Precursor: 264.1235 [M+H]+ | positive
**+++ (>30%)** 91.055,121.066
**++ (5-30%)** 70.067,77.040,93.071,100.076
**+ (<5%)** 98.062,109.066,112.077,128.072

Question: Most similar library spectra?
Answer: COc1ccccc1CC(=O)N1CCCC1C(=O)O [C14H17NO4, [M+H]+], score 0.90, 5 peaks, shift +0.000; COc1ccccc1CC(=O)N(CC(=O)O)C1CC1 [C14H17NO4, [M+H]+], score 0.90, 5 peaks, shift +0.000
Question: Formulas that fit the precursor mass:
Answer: C7H17N7O2S (-0.8 ppm), C14H17NO4 (+1.8 ppm), C7H14F5N5 (-2.7 ppm), C15H18FNS (+6.9 ppm); 14 CHNOPSFCl formulas within 10 ppm
Question: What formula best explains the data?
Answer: C14H17NO4
Question: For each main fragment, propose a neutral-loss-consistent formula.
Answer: 121.066 C8H9O+; 93.071 C7H9+; 91.055 C7H7+; 77.040 C6H5+; 70.067 C4H8N+
Question: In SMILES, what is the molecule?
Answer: Cc1cccc(OCC(=O)N2CCCC2C(=O)O)c1
Question: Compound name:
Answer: (2R)-1-[2-(3-methylphenoxy)acetyl]pyrrolidine-2-carboxylic acid
Question: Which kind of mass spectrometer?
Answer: Bruker timsTOF Pro 2
Question: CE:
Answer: 40 eV
Question: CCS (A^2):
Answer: 163.1
